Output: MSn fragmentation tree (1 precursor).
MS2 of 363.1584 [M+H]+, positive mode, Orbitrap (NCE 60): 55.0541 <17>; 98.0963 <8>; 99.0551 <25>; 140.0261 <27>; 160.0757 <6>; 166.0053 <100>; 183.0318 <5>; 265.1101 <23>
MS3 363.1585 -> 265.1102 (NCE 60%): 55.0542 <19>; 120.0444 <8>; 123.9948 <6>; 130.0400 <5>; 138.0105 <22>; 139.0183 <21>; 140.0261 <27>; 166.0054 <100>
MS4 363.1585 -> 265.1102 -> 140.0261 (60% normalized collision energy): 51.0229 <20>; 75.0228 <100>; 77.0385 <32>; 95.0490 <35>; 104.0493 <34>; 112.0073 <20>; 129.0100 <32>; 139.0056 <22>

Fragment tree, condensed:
C18H24ClN4O2+ -(C4H6N2O)-> C14H18ClN2O+ -(C7H11NO)-> C7H7ClN+
- From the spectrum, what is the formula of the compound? C18H23ClN4O2
- 2D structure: CCc1nnc(CNc2ccc(C(=O)N3CCCCC3C)c(Cl)c2)o1
